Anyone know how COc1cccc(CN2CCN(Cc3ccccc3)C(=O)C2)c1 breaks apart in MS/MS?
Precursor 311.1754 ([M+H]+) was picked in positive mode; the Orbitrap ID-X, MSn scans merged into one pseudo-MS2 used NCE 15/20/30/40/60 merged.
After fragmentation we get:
**30-100%** 91.0540 [C7H7+]; 121.0646 [C8H9O+]; 311.1752 [C19H23N2O2+]
**5-30%** 65.0385 [C5H5+]; 78.0463 [C6H6+]; 95.0489 [C6H7O+]; 178.1226 [C11H16NO+]; 189.1021 [C11H13N2O+]; 211.1117; 283.1806 [C18H23N2O+]
**0-5%** 52.0307 [C4H4+]; 101.0708 [C4H9N2O+]; 105.0444 [C6H5N2+]; 148.1119 [C10H14N+]; 161.1072 [C10H13N2+]; 178.0777
